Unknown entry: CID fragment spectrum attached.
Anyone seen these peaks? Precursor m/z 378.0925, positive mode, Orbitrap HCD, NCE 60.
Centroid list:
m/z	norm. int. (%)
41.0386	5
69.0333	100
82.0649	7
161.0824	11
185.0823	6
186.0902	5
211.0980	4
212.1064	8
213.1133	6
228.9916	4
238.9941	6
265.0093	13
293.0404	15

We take [M+H]+, so the intact neutral weighs 378.0925 - 1.0073 = 377.0852 Da.
Allowing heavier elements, C16H20BrN5O fits at +0.3 ppm (RDBE 9).
Key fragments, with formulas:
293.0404 C12H14BrN4+, loss of C4H7NO
265.0093 C10H10BrN4+, loss of C6H11NO
213.1133 C12H13N4+, loss of C4H8BrNO
211.0980 C12H11N4+, loss of C4H10BrNO
185.0823 C10H9N4+, loss of C6H12BrNO
82.0649 C5H8N+, loss of C11H13BrN4O
69.0333 C4H5O+, loss of C12H16BrN5
41.0386 C3H5+, loss of C13H16BrN5O
The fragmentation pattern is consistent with NC1CCCN(c2c(Br)cnc3[nH]cc(NC(=O)C4CC4)c23)C1, formula C16H20BrN5O.
